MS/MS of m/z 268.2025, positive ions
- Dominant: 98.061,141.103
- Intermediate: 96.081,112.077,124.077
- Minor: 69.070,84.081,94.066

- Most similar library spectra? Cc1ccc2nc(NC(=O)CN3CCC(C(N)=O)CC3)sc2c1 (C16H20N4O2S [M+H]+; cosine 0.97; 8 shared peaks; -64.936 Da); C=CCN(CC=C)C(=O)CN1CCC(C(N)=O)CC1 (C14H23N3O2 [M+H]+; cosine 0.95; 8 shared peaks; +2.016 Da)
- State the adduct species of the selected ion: [M+H]+
- Candidate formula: C14H25N3O2
- Major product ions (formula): 141.103 C7H13N2O+; 98.061 C5H8NO+; 96.081 C6H10N+
- Library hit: 1-{[ethyl(2-methylprop-2-en-1-yl)carbamoyl]methyl}piperidine-4-carboxamide
- Compound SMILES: C=C(C)CN(CC)C(=O)CN1CCC(C(N)=O)CC1
- Which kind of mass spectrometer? Bruker timsTOF Pro 2
- CE: 40 eV
- Collision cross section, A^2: 166.3
